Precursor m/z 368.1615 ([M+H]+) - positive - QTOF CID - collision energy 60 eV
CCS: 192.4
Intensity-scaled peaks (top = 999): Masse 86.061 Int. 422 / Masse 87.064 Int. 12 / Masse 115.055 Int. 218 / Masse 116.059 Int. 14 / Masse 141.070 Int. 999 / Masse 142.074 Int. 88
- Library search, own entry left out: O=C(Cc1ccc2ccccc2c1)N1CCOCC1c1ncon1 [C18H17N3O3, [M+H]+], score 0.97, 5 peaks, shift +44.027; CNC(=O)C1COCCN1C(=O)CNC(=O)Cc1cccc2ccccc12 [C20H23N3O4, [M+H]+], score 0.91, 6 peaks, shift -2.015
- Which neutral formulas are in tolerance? C20H21N3O4 (+2.8 ppm), C15H30ClN3OS2 (+6.4 ppm), C21H22FN3S (+6.5 ppm), C20H24ClF2NO (+7.6 ppm), C16H23FN5O2P (-8.5 ppm); 72 CHNOPSFCl formulas within 10 ppm
- Which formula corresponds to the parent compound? C20H21N3O4
- State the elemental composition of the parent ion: C20H22N3O4+
- Peak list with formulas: 141.070 C11H9+, 86.061 C4H8NO+
- Which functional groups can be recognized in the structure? amide, methoxy, benzene ring, morpholine
- Best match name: 1-{3-[5-(methoxymethyl)-1,2,4-oxadiazol-3-yl]morpholin-4-yl}-2-(naphthalen-2-yl)ethan-1-one
- What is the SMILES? COCc1nc(C2COCCN2C(=O)Cc2ccc3ccccc3c2)no1
